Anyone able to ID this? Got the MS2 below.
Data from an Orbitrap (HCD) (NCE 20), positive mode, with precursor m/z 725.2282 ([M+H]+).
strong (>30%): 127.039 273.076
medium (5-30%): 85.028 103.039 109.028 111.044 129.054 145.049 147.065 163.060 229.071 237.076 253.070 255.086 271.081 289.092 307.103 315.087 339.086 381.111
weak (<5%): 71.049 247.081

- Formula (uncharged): C33H40O18
- What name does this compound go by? Melitidin
- Deduced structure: CC1OC(OC2C(Oc3cc(O)c4c(c3)OC(c3ccc(O)cc3)CC4=O)OC(COC(=O)CC(C)(O)CC(=O)O)C(O)C2O)C(O)C(O)C1O
